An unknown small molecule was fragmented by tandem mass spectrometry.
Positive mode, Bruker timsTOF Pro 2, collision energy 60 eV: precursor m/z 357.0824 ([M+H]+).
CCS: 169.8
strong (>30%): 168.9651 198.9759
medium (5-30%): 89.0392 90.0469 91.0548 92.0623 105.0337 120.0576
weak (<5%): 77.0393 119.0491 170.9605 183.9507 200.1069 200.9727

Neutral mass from [M+H]+: 357.0824 - 1.0073 = 356.0751 Da.
The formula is C15H21BrN2O3 (+4.4 ppm, RDBE 6).
Annotated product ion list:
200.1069 C13H14NO+, loss of C2H8BrNO2
198.9759 C8H8BrO+, loss of C7H14N2O2
168.9651 C7H6Br+, loss of C8H16N2O3
120.0576 C8H8O+, loss of C7H14BrN2O2
105.0337 C7H5O+, loss of C8H17BrN2O2
92.0623 C7H8+, loss of C8H14BrN2O3
91.0548 C7H7+, loss of C8H15BrN2O3; benzyl/tropylium
90.0469 C7H6+, loss of C8H16BrN2O3
89.0392 C7H5+, loss of C8H17BrN2O3
Solution: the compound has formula C15H21BrN2O3 and SMILES COc1ccc(Br)c(CN2CCCC(O)(CC(N)=O)C2)c1.
Stereochemical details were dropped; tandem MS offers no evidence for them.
